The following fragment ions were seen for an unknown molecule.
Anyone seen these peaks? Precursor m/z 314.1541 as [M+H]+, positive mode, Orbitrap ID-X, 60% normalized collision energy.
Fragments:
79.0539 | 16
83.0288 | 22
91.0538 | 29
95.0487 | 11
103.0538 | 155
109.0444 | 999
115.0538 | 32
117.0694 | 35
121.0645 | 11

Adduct [M+H]+ -> M = 314.1541 - 1.0073 = 313.1468 Da
formula_candidates=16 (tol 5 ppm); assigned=C19H20FNO2; error=-3.1 ppm; rdbe=10
Taking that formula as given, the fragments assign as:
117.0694 C9H9+, loss of C10H12FNO2
115.0538 C9H7+, loss of C10H14FNO2
109.0444 C7H6F+, loss of C12H15NO2; fluorobenzyl
103.0538 C8H7+, loss of C11H14FNO2
Which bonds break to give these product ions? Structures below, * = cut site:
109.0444 *Cc1ccccc1F
103.0538 *CC(*)c1ccccc1
Compound: O=C(C(CO)c1ccccc1)N(Cc1ccccc1F)C1CC1; Formula: C19H20FNO2
